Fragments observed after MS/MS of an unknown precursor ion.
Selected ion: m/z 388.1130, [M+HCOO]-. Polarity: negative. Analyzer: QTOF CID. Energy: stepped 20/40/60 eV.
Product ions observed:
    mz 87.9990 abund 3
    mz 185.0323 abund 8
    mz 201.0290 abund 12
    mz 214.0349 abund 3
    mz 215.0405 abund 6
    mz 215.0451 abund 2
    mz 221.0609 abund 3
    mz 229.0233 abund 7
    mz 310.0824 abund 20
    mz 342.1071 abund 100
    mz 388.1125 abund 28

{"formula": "C15H16F3N3O3", "smiles": "COC1CC(CO)N(C(=O)c2ccc3nc(C(F)(F)F)cn3c2)C1"}
